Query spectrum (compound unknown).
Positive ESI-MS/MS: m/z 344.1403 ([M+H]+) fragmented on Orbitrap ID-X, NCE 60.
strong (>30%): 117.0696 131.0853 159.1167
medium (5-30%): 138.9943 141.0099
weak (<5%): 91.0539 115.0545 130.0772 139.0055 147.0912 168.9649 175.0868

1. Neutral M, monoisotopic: 343.1339
2. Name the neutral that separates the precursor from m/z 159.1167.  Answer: C8H8ClNO2
3. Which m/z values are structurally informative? 91.0539 = benzyl/tropylium
4. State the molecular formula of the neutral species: C20H22ClNO2
5. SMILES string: CC(NC(=O)COc1ccc(Cl)cc1)c1ccc2c(c1)CCCC2
